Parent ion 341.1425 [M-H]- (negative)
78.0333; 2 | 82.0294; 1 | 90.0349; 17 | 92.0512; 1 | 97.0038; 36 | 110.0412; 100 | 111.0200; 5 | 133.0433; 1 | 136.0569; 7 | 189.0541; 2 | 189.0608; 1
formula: C18H19FN4O2
smiles: O=C(NCc1ccccn1)NC1CCCN(c2cccc(F)c2)C1=O
instrument: Bruker timsTOF Pro 2
collision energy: 60 eV
ccs: 182.0
